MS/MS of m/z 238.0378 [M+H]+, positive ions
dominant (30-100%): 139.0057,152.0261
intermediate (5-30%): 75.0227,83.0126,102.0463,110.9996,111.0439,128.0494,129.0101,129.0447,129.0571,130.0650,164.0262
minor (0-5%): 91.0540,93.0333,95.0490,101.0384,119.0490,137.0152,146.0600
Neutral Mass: 237.0305
Formula: C10H8ClN3O2
Smiles: Cc1c(C(=O)O)nnn1-c1ccccc1Cl
Instrument: Orbitrap ID-X
Collision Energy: NCE 60%
